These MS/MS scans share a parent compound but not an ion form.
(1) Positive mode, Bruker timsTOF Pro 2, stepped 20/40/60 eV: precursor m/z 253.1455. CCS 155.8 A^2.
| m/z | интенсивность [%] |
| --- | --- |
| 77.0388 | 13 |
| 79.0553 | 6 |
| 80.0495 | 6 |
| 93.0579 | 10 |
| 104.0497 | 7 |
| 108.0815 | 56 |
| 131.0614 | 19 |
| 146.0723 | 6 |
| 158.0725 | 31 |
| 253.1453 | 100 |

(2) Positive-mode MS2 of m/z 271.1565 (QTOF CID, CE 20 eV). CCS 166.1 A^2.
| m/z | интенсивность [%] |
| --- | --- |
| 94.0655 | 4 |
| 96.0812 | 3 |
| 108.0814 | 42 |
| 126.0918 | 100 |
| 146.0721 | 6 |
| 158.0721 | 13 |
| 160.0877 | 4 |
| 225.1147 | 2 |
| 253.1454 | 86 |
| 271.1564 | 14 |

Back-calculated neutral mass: 270.1488 from 253.1455 as [M+H-H2O]+, 270.1492 from 271.1565 as [M+H]+.
What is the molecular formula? C15H18N4O
Fragment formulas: from the [M+H]+ precursor, 253.1454 C15H17N4+, 158.0721 C9H8N3+, 146.0721 C8H8N3+, 126.0918 C7H12NO+, 108.0814 C7H10N+
Identify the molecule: 5-[(1-phenyl-1H-1,2,4-triazol-5-yl)methyl]-5-azaspiro[2.4]heptan-7-ol
Enter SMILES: OC1CN(Cc2ncnn2-c2ccccc2)CC12CC2
